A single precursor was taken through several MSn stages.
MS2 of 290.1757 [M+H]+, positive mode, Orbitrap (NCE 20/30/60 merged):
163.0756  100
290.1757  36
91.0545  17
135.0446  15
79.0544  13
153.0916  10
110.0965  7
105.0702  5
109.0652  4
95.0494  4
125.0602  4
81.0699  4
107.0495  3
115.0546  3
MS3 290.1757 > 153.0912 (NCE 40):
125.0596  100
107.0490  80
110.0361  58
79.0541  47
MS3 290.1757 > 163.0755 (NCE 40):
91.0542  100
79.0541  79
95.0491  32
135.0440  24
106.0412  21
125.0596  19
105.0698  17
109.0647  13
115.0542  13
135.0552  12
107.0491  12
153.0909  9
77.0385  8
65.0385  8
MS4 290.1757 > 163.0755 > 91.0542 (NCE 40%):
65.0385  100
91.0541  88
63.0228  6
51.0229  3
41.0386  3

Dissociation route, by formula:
C17H24NO3+ -(C7H13NO)-> C10H11O2+ -(C3H4O2)-> C7H7+
formula	C17H23NO3
smiles	C1CC2(CCO2)CCN1C(=O)c1ccc(C)c(OCC)c1
